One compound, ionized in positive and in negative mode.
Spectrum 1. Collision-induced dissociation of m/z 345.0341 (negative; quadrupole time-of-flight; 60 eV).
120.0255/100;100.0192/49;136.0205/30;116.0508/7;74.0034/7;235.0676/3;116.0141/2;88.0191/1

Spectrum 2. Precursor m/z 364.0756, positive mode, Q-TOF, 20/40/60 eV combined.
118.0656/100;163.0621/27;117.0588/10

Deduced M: 346.0414 from 345.0341 as [M-H]-; 346.0418 from 364.0756 as [M+NH4]+.
formula: C16H11FN2O4S
fragments: from the [M+NH4]+ precursor, 163.0621 C9H9NO2+; 118.0656 C8H8N+
smiles: N#Cc1ccc(S(=O)(=O)N2c3ccccc3CC2C(=O)O)cc1F
